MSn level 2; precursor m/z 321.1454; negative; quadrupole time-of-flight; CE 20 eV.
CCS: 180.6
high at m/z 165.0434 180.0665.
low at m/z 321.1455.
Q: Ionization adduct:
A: [M-H]-
Q: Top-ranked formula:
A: C16H22N2O5
Q: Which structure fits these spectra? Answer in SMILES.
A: COC(=O)c1ccc(NC(=O)N(C)C2(CO)CCC2)c(OC)c1
Q: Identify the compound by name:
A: methyl 4-({[1-(hydroxymethyl)cyclobutyl](methyl)carbamoyl}amino)-3-methoxybenzoate
